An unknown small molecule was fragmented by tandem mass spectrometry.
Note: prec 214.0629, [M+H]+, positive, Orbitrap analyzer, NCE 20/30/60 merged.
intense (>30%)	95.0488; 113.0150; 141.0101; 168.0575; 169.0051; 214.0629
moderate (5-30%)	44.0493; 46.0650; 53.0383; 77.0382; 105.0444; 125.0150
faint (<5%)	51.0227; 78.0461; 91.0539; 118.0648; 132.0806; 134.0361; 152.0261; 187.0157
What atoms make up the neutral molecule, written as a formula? C10H12ClNO2. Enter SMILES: CN(C)C(C(=O)O)c1ccccc1Cl.
